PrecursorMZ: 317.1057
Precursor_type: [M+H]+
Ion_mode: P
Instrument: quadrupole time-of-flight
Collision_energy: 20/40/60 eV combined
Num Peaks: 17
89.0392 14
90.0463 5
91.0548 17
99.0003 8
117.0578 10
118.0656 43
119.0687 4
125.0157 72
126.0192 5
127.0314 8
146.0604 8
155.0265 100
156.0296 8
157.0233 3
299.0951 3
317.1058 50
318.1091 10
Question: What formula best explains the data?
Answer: C17H17ClN2O2
Question: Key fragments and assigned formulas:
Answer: 155.0265 C8H8ClO+, 125.0157 C7H6Cl+, 118.0656 C8H8N+, 91.0548 C7H7+, 89.0392 C7H5+
Question: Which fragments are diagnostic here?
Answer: 125.0157 = chlorobenzyl; 91.0548 = benzyl/tropylium
Question: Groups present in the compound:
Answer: amide, methoxy, benzene ring, pyridine, aryl chloride
Question: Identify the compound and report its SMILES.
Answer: COc1c(Cl)cccc1CNC(=O)C1CCc2cccnc21
